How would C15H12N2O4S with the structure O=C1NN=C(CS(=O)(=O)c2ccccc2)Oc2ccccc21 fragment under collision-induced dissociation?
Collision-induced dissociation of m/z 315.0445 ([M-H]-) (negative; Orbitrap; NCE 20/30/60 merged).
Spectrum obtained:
strong (>30%): 116.051 141.002 180.013 180.997 315.045
medium (5-30%): 63.962 102.973 103.981 121.030
weak (<5%): 93.035 123.045 134.025
